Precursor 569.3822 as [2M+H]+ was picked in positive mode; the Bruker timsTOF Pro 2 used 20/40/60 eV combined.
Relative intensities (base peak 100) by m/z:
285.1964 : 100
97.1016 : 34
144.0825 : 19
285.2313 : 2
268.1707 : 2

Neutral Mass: 284.1889
Fragments: 285.1964 C18H25N2O+; 144.0825 C10H10N+; 97.1016 C7H13+
Formula: C18H24N2O
Rdbe: 8
Groups: amide; benzene ring; indole
Smiles: CCC1(C(=O)NCCc2c[nH]c3ccccc23)CCCC1
